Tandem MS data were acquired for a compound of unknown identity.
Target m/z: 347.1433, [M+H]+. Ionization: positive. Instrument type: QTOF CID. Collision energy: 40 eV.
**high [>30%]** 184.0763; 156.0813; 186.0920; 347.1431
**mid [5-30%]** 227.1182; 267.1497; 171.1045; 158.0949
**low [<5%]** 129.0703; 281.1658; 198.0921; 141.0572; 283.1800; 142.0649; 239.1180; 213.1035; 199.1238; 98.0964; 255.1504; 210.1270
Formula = C18H22N2O3S
Smiles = Cc1ccc2cc(C(=O)N3CCS(=O)(=O)C(C)(C)C3)c(C)nc2c1
